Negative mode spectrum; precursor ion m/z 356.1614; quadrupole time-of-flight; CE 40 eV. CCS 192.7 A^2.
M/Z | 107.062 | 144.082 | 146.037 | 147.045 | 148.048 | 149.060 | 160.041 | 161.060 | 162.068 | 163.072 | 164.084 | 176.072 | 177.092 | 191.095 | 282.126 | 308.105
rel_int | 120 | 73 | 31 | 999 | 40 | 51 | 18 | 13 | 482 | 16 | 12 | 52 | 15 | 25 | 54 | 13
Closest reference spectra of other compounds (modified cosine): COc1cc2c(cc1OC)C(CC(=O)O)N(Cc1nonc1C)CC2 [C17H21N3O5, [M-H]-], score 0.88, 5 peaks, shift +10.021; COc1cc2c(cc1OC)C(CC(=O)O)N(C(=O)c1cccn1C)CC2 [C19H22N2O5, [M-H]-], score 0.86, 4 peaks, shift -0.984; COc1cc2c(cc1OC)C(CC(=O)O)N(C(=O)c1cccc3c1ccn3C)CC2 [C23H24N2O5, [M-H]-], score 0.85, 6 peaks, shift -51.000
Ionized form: [M-H]-
Formula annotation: C19H23N3O4
Top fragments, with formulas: 282.126 C16H16N3O2-; 162.068 C8H8N3O-; 147.045 C9H7O2-; 144.082 C10H10N-; 107.062 C6H7N2-
Structural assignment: COc1cc2c(cc1OC)C(CC(=O)O)N(Cc1nccnc1C)CC2
